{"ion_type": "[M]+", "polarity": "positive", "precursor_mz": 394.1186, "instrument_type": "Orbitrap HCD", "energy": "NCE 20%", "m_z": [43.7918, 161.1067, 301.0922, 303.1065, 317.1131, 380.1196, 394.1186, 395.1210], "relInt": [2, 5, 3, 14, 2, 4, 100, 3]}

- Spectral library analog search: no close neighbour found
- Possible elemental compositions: C19H20F6S (+0.4 ppm), C21H19ClN4O2 (-1.3 ppm), C24H17F3O2 (+2.8 ppm), C13H16FN10O2P (+3.1 ppm), C22H22N2OS2 (+4.6 ppm); 87 CHNOPSFCl formulas within 5 ppm
- Elemental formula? C21H19ClN4O2
- Molecular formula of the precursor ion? C21H19ClN4O2+
